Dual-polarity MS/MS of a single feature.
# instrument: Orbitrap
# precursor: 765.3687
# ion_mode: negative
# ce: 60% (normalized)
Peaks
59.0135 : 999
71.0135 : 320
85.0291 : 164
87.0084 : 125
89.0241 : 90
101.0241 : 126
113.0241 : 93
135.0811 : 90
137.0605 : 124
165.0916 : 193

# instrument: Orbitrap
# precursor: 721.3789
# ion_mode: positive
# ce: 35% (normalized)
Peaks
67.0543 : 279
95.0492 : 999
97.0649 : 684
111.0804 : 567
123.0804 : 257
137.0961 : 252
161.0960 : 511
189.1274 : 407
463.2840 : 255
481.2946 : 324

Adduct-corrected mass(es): 720.3705 from 765.3687 as [M+HCOO]-, 720.3716 from 721.3789 as [M+H]+.
1. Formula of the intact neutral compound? C38H56O13
2. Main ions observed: from the [M+HCOO]- precursor, 165.0916 C10H13O2-, 101.0241 C4H5O3-, 85.0291 C4H5O2-, 71.0135 C3H3O2-, 59.0135 C2H3O2-
3. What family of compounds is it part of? Lipids and lipid-like molecules > Steroids and steroid derivatives > Steroidal glycosides
4. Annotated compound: Arvenin I
5. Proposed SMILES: CC(=O)OC(C)(C)C=CC(=O)C(C)(O)C1C(O)CC2(C)C3CC=C4C(CC(OC5OC(CO)C(O)C(O)C5O)C(=O)C4(C)C)C3(C)C(=O)CC12C
6. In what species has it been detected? Citrullus colocynthis, Iberis umbellata
